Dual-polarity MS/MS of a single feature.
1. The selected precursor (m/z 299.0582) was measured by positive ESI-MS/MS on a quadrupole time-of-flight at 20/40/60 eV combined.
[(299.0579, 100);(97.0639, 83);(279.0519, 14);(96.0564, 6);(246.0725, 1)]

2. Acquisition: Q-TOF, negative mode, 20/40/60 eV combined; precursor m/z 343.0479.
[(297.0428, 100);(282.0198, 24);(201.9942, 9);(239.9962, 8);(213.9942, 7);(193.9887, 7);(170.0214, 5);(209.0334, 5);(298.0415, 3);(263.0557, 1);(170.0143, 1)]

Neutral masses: 298.0509 from 299.0582 as [M+H]+, 298.0497 from 343.0479 as [M+HCOO]-.
1. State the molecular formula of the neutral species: C12H9F3N4S
2. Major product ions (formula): from the [M+H]+ precursor, 279.0519 C12H9F2N4S+; 97.0639 C4H7N3+; 96.0564 C4H6N3+
3. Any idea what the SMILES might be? Cn1cnnc1CSc1ccc(C#N)c(C(F)(F)F)c1
